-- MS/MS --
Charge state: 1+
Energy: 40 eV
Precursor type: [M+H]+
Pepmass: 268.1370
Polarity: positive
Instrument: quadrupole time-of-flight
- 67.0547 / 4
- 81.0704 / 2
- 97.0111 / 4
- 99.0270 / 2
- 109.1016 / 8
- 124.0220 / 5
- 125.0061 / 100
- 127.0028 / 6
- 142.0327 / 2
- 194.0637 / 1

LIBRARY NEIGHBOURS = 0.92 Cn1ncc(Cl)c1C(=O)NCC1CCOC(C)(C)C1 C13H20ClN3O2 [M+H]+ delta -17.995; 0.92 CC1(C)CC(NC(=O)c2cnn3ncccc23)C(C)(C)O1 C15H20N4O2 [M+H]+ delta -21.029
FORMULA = C14H21NO2S
FRAGMENTS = 125.0061 C6H5OS+, 124.0220 C6H6NS+, 109.1016 C8H13+, 97.0111 C5H5S+, 67.0547 C5H7+
GROUPS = amide, thiophene
SMILES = Cc1ccc(C(=O)NC2CC(C)(C)OC2(C)C)s1
